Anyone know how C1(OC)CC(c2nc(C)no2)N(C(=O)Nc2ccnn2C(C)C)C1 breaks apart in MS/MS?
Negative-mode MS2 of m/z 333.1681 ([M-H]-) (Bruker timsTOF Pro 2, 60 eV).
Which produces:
mz	Intensity
66.035	32
81.034	4
82.041	41
91.030	100
109.040	88
132.054	5
135.044	5
135.057	5
169.062	5
Ion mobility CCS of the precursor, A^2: 182.3
